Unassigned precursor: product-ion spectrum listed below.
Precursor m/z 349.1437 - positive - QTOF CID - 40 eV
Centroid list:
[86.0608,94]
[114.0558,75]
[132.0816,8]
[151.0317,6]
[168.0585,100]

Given [M+H]+, one obtains M = 349.1437 - 1.0073 = 348.1364 Da.
82 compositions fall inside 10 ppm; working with C17H21ClN4O2 (+3.2 ppm; RDBE 9).
My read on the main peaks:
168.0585 C9H11ClN+, loss of C8H11N3O2
151.0317 C9H8Cl+, loss of C8H14N4O2
132.0816 C9H10N+, loss of C8H12ClN3O2
114.0558 C5H8NO2+, loss of C12H14ClN3
86.0608 C4H8NO+, loss of C13H14ClN3O
Fragment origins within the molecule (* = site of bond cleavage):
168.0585 *NC(C)C(*)c1ccccc1Cl
151.0317 *C(C)C(*)c1ccccc1Cl
114.0558 *C(=O)CN(C)C(C)=O
86.0608 *CN(C)C(C)=O
Solution: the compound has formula C17H21ClN4O2 and SMILES CC(=O)N(C)CC(=O)NC(C)C(c1ccccc1Cl)n1cccn1.
